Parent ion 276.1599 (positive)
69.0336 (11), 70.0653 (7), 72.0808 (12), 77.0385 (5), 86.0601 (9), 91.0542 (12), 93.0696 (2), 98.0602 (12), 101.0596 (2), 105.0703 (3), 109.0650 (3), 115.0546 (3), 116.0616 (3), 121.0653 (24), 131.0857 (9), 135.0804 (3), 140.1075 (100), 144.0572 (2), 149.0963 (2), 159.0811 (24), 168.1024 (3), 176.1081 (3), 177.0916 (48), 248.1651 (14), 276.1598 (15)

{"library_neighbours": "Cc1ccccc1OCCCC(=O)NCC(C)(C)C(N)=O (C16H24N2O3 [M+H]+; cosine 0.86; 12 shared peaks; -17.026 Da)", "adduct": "[M+H-NH3]+", "formula": "C16H24N2O3", "smiles": "CC(C)(CNC(=O)CCCOc1ccc(C)cc1)C(N)=O", "name": "N-(2-carbamoyl-2,2-dimethylethyl)-4-(4-methylphenoxy)butanamide", "instrument": "Bruker timsTOF Pro 2", "collision_energy": "20/40/60 eV combined", "ccs": "166.8"}
